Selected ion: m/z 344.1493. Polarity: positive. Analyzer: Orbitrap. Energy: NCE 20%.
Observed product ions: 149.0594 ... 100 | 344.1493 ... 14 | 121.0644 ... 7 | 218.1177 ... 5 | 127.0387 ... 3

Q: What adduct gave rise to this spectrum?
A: [M+H]+
Q: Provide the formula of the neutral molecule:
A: C19H21NO5
Q: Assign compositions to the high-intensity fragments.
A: 218.1177 C13H16NO2+; 149.0594 C9H9O2+; 121.0644 C8H9O+
Q: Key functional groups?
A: amide; benzene ring; pyrrolidine
Q: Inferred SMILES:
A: c1(C(=O)N2CCC(Oc3cc(C)oc(=O)c3)C2)ccccc1OCC
